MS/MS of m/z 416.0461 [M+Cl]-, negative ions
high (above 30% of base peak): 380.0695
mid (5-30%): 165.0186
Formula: C21H16ClNO4
Precursor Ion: C21H16Cl2NO4-
Groups: amide, alcohol, benzene ring, aryl chloride
Smiles: O=C(Nc1ccc(Cl)cc1C(O)c1ccccc1)c1ccc2c(c1)OCO2
Instrument: Orbitrap ID-X
Collision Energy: 15% (normalized)
